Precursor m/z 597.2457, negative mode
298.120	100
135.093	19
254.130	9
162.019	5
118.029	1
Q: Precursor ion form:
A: [2M-H]-
Q: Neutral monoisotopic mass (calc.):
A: 299.1270
Q: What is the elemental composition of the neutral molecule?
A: C16H17N3O3
Q: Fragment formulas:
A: 298.120 C16H16N3O3-; 254.130 C15H16N3O-; 135.093 C8H11N2-
Q: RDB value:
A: 10
Q: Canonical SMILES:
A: CC(C)c1nc(C)ncc1C(=O)Nc1cccc(C(=O)O)c1
Q: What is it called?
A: 3-[2-methyl-4-(propan-2-yl)pyrimidine-5-amido]benzoic acid
Q: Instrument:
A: Bruker timsTOF Pro 2
Q: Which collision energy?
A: stepped 20/40/60 eV
Q: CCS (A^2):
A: 250.1
